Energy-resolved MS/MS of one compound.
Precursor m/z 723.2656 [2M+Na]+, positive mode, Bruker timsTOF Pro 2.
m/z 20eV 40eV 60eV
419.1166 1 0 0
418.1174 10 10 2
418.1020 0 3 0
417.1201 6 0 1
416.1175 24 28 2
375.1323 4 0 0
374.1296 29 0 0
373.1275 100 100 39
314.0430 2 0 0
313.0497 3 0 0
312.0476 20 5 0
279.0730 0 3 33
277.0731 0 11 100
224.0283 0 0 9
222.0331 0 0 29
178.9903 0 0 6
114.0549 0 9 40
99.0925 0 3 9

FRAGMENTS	373.1275 C19H18N4NaO3+
FORMULA	C19H18N4O3
NAME	N-[2-(propylcarbamoyl)phenyl]-5-(pyridin-4-yl)-1,2-oxazole-3-carboxamide
SMILES	CCCNC(=O)c1ccccc1NC(=O)c1cc(-c2ccncc2)on1
